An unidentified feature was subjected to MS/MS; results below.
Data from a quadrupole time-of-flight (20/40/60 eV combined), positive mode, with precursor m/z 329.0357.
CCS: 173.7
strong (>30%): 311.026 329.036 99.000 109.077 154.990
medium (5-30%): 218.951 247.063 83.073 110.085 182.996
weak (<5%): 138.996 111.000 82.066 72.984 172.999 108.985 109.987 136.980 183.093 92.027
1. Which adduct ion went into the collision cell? [M+H]+
2. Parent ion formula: C13H14ClN2O4S+
3. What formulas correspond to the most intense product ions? 311.026 C13H12ClN2O3S+, 154.990 C7H4ClO2+, 109.077 C6H9N2+
4. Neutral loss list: H2O (water) to 311.026
5. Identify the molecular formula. C13H13ClN2O4S
6. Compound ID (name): 2-chloro-4-[(4-cyanopiperidin-1-yl)sulfonyl]benzoic acid
7. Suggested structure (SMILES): N#CC1CCN(S(=O)(=O)c2ccc(C(=O)O)c(Cl)c2)CC1
